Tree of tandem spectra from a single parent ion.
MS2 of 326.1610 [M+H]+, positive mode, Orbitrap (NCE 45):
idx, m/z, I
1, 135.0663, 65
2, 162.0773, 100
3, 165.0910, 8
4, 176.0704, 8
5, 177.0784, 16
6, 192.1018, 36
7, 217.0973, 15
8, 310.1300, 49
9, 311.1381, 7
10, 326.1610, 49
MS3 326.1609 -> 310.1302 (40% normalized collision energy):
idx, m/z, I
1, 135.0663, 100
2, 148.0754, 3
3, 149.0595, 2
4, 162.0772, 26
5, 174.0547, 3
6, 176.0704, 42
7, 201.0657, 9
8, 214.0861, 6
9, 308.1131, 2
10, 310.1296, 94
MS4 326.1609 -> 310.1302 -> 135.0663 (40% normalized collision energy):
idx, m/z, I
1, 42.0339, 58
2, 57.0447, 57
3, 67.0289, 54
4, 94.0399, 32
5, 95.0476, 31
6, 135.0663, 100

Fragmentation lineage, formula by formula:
C17H20N5O2+ -(CH4)-> C16H16N5O2+ -(C10H9NO2)-> C6H7N4+
{"formula": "C17H19N5O2", "smiles": "N1(c2ccc3nnc(C)n3n2)CCc2cc(OC)c(OC)cc2C1"}
